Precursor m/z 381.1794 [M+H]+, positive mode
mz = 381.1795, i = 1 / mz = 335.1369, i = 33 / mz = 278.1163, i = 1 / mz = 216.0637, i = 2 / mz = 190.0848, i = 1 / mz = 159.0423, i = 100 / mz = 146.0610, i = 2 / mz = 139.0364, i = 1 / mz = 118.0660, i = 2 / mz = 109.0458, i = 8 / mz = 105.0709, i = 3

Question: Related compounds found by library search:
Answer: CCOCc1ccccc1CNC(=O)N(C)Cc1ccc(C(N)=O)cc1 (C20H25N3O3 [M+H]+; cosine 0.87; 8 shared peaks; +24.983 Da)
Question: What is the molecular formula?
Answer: C20H23F3N2O2
Question: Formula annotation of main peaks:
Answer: 335.1369 C18H18F3N2O+, 159.0423 C8H6F3+
Question: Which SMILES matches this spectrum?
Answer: CCOCc1ccccc1CNC(=O)N(C)Cc1ccc(C(F)(F)F)cc1
Question: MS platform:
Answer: Bruker timsTOF Pro 2
Question: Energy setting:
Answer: stepped 20/40/60 eV
Question: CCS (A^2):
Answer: 184.8
